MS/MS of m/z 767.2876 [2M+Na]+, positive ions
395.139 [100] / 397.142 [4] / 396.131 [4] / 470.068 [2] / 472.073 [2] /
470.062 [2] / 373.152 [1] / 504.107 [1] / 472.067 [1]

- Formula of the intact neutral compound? C20H21FN2O4
- Instrument: Bruker timsTOF Pro 2
- Collision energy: 20 eV
- Collision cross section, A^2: 278.4
